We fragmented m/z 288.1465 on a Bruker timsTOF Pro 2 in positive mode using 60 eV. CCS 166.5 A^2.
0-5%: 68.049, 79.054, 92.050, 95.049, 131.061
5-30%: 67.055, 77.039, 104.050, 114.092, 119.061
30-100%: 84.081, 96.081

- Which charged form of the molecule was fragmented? [M+H]+
- Write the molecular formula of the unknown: C14H17N5O2
- Main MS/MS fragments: 114.092 C6H12NO+; 96.081 C6H10N+; 84.081 C5H10N+
- Any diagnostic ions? 77.039 = phenyl
- What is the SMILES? c1ccc(-n2nnnc2CNC2(C(=O)O)CCCC2)cc1
